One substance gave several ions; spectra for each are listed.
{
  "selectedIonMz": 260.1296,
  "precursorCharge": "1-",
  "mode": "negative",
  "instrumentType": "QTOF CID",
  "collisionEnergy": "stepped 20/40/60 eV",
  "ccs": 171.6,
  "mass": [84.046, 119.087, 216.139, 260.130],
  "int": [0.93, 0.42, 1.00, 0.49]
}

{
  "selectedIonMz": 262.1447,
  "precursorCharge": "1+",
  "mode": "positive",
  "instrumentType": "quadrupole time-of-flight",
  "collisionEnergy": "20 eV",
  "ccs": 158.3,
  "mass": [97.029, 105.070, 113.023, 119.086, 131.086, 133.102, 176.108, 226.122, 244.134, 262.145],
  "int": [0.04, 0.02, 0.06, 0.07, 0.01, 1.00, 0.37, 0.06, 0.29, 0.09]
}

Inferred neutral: 261.1369 from 260.1296 as [M-H]-, 261.1374 from 262.1447 as [M+H]+
What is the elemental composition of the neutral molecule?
C15H19NO3
Annotated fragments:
from the [M+H]+ precursor, 244.134 C15H18NO2+, 176.108 C11H14NO+, 133.102 C10H13+, 119.086 C9H11+, 113.023 C5H5O3+
2D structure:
C(Cc1ccc(C)cc1C)NC(=O)C1(C(=O)O)CC1
